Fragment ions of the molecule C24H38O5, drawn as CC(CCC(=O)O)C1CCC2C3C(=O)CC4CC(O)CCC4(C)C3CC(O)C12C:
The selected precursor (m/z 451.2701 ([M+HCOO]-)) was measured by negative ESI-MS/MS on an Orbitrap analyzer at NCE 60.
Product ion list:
69.0345 4 C4H5O-
123.0816 11 C8H11O-
195.1390 4 C12H19O2-
217.1598 5 C15H21O-
219.1390 8 C14H19O2-
231.1753 6 C16H23O-
233.1910 3 C16H25O-
235.1705 8 C15H23O2-
251.2016 5 C16H27O2-
271.2066 5 C19H27O-
287.2012 3 C19H27O2-
287.2383 3 C20H31O-
289.2172 28 C19H29O2-
325.2537 3 C23H33O-
341.2482 5 C23H33O2-
343.2640 24 C23H35O2-
361.2745 12 C23H37O3-
369.2433 4 C24H33O3-
379.2850 5 C23H39O4-
405.2641 100 C24H37O5-
